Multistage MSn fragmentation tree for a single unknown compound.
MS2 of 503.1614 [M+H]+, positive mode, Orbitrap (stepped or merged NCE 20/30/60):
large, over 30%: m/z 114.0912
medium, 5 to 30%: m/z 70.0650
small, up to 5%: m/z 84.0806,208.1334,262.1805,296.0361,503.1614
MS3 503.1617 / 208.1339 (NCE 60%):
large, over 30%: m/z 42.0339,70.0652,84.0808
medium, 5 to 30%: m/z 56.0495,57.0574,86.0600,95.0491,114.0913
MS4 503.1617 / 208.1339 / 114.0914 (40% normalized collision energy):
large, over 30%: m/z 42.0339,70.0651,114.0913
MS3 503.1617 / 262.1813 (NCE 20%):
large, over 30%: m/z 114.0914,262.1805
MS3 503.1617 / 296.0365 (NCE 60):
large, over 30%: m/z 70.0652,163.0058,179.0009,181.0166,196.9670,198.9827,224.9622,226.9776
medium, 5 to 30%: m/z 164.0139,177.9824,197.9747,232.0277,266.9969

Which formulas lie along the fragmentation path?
C25H29Cl2N4O3+, minus C13H11Cl2N3O gives C12H18NO2+, minus C6H6O gives C6H12NO+
C25H29Cl2N4O3+, minus C9H5Cl2N3O gives C16H24NO2+
C25H29Cl2N4O3+, minus C12H17NO2 gives C13H12Cl2N3O+
FORMULA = C25H28Cl2N4O3
SMILES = c1cc(Cl)nc(C=C(C#N)C(=O)NC(CCC)c2ccc(OCCN3CCOCC3)cc2)c1Cl
